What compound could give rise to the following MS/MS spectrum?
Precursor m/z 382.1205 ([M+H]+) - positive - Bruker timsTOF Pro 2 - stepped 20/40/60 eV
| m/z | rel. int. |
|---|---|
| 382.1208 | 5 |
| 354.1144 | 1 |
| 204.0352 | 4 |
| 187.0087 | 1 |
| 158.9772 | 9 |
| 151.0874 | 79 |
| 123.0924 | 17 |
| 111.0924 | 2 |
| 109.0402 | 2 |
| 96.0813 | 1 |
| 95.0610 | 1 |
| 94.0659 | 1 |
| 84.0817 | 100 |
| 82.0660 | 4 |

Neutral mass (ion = [M+H]+): 382.1205 - 1.0073 = 381.1132 Da.
For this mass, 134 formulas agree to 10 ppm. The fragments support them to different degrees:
C15H19F4N3O2S -0.5 ppm, 55%
C14H22Cl2FN5O2 -0.6 ppm, 55%
C17H21Cl2N5O +2.4 ppm, 55%
Coverage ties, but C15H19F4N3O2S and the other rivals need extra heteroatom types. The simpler C17H21Cl2N5O is right (+2.4 ppm; RDBE 9).
Formulas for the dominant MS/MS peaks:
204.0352 C9H12Cl2N+, loss of C8H10N4O
158.9772 C7H5Cl2+, loss of C10H17N5O
84.0817 C5H10N+, loss of C12H12Cl2N4O
82.0660 C5H8N+, loss of C12H14Cl2N4O
Annotation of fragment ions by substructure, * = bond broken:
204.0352 *NC(C)Cc1c(Cl)cccc1Cl
158.9772 *Cc1c(Cl)cccc1Cl
84.0817 *CC1CCCN1
82.0660 *CC1CCCN1
What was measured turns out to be CC(Cc1c(Cl)cccc1Cl)NC(=O)c1cn(CC2CCCN2)nn1, i.e. C17H21Cl2N5O.
